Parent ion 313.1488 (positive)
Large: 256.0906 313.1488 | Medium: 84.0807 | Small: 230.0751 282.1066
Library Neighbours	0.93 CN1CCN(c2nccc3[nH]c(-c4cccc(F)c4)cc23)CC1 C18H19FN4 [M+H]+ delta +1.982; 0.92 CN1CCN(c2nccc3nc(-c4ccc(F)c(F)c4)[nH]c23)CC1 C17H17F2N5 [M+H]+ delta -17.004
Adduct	[M+H]+
Formula	C17H20N4S
Fragments	256.0906 C14H14N3S+, 84.0807 C5H10N+
Groups	tertiary amine; aniline nitrogen; benzene ring; piperazine; thiophene
Smiles	Cc1cc2c(s1)Nc1ccccc1N=C2N1CCN(C)CC1
Name	olanzapine
Instrument	Orbitrap ID-X
Collision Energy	NCE 20%
